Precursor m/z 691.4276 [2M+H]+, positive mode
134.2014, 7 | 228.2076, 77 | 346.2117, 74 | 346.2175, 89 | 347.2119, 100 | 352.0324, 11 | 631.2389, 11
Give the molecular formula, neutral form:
C16H31N3O3S
Fragment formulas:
228.2076 C12H26N3O+
How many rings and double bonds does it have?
3
Structural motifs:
amide, sulfone, tertiary amine, piperidine
Top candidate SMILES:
CC(C)CN1CCC(NC(=O)CN(C)C2CCS(=O)(=O)C2)CC1
Instrument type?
Bruker timsTOF Pro 2
Collision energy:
stepped 20/40/60 eV
Collision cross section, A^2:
286.2
